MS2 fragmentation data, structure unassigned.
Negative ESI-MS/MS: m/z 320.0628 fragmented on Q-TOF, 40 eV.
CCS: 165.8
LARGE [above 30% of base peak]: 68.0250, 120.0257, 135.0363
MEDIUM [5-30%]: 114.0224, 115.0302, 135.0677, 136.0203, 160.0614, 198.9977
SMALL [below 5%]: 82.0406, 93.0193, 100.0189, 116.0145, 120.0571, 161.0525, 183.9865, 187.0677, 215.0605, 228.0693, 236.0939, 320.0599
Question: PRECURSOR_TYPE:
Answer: [M-H]-
Question: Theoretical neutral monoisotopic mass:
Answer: 321.0696
Question: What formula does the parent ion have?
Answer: C13H11FN5O2S-
Question: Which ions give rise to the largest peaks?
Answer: 198.9977 C7H4FN2O2S-, 135.0677 C6H7N4-, 120.0571 C6H6N3-, 120.0257 C7H3FN-, 68.0250 C2H2N3-
Question: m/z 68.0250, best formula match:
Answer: C2H2N3-
Question: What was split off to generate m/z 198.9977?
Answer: C6H7N3
Question: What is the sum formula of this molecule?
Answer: C13H12FN5O2S
Question: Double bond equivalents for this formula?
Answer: 10
Question: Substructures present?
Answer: nitrile, sulfonamide, benzene ring, aryl fluoride
Question: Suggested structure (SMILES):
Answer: c12ncnn1CCCC2NS(=O)(=O)c1cccc(F)c1C#N
